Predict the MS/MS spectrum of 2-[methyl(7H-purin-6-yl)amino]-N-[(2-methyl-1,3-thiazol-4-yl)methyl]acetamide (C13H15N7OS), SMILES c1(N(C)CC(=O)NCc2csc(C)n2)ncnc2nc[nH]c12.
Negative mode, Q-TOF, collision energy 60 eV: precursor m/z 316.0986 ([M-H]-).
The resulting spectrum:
105.034/4
117.021/97
118.029/100
119.039/4
132.032/4
132.044/12
133.040/36
144.032/22
146.047/34
147.056/6
148.063/10
148.066/3
160.063/5
160.066/3
162.079/4
173.035/5
CCS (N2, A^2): 171.6
